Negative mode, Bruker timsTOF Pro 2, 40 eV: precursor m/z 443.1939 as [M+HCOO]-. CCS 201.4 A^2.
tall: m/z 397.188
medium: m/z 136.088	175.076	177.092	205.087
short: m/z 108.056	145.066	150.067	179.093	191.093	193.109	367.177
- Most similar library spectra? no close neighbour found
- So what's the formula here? C21H26N4O4
- Write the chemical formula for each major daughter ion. 397.188 C21H25N4O4-, 205.087 C12H13O3-, 136.088 C7H10N3-
- Compound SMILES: C(=O)(NCC1(c2ccc3c(c2)OCO3)CCOCC1)C1CCc2nnc(C)n2C1
